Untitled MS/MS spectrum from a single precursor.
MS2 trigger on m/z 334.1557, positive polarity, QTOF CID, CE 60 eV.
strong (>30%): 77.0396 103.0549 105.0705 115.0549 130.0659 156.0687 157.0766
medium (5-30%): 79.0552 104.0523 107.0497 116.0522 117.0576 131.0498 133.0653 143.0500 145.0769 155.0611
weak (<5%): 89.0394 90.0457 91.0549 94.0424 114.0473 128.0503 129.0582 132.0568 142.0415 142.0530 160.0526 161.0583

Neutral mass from [M+H]+: 334.1557 - 1.0073 = 333.1484 Da.
Taking C20H19N3O2 from the 48 candidates at 10 ppm (+2.1 ppm error, RDBE 13).
Proposed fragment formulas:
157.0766 C10H9N2+, loss of C10H11NO2
156.0687 C10H8N2+, loss of C10H12NO2
130.0659 C9H8N+, loss of C11H12N2O2
115.0549 C9H7+, loss of C11H13N3O2
105.0705 C8H9+, loss of C12H11N3O2
Matched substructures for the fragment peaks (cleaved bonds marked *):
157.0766 *Cc1nccn1-c1ccccc1
156.0687 *Cc1nccn1-c1ccccc1
115.0549 *c1cccc(C2CC2*)c1
Record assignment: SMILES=O=C(NCc1nccn1-c1ccccc1)C1CC1c1cccc(O)c1; formula=C20H19N3O2
Any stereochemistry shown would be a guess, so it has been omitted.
